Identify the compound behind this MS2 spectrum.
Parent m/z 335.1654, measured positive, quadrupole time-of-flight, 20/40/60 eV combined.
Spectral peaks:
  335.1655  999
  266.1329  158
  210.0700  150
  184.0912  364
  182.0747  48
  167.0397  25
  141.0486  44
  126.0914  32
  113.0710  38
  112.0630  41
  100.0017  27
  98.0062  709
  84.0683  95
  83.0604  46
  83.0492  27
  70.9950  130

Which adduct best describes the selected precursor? [M+H]+. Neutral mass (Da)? 334.1576. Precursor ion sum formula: C15H23N6OS+. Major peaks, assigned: 266.1329 C13H20N3OS+, 210.0700 C9H12N3OS+, 184.0912 C8H14N3S+, 98.0062 C4H4NS+, 84.0683 C4H8N2+. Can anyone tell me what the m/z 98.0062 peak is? C4H4NS+. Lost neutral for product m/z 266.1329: C2H3N3. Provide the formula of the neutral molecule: C15H22N6OS. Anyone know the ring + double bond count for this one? 8. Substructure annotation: amide, tertiary amine, piperazine, thiazole. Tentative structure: CC(C)C(C(=O)N1CCN(Cc2cscn2)CC1)n1cncn1.
